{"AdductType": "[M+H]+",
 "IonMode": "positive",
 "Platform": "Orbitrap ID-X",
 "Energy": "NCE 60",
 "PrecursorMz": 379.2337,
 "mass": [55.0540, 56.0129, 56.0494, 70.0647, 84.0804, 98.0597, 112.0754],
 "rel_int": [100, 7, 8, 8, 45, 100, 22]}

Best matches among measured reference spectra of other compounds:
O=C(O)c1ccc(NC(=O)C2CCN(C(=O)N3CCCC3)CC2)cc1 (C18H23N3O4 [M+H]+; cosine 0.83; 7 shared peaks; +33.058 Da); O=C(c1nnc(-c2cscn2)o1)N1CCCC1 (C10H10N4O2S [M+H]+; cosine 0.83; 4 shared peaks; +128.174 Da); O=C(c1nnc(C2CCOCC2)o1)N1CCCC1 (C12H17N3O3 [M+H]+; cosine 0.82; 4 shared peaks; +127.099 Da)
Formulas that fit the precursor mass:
C17H32F2N4OS (-0.2 ppm), C19H30N4O4 (-0.7 ppm), C18H34O8 (+2.8 ppm), C12H27FN10O3 (+3.3 ppm); 19 CHNOPSFCl formulas within 5 ppm
Which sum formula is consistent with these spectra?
C19H30N4O4
Assign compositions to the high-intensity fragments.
112.0754 C6H10NO+; 98.0597 C5H8NO+; 84.0804 C5H10N+; 70.0647 C4H8N+; 56.0494 C3H6N+; 56.0129 C2H2NO+; 55.0540 C4H7+
Report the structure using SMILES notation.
COCC1(c2noc(C3CCN(C(=O)N4CCCC4)CC3)n2)CCOCC1
